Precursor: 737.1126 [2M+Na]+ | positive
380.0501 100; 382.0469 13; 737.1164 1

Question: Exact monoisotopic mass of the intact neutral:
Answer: 357.0606
Question: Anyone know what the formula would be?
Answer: C17H15N3O2S2
Question: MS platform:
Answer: Bruker timsTOF Pro 2
Question: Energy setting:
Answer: stepped 20/40/60 eV
Question: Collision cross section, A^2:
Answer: 253.1
